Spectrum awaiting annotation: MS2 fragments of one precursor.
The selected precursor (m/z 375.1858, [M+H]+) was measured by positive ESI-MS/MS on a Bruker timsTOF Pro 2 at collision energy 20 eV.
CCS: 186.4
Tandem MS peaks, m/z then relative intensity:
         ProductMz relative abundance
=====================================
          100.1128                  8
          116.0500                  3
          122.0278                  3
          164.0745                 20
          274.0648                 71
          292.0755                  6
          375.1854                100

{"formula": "C19H26N4O2S", "smiles": "CCCN(CCC)S(=O)(=O)c1c(C)nn(Cc2ccccc2C#N)c1C"}
